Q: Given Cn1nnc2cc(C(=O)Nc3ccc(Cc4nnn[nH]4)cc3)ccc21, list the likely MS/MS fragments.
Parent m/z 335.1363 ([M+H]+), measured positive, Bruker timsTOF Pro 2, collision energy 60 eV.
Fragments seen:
m/z	Relative (%)
104.0496	100
132.0446	55
117.0213	35
77.0388	12
133.0641	10
78.0338	9
160.0517	9
105.0335	7
63.0231	6
91.0181	5
89.0262	2
CCS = 173.4
